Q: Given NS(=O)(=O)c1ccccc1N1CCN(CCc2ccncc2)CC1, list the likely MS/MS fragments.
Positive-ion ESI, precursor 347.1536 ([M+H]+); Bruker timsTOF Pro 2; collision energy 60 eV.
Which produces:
77.039	42	C6H5+
104.050	34	C7H6N+
106.065	72	C7H8N+
117.057	100	C8H7N+
130.066	39	C9H8N+
132.080	43	C9H10N+
145.076	31	C9H9N2+
157.076	32	C10H9N2+
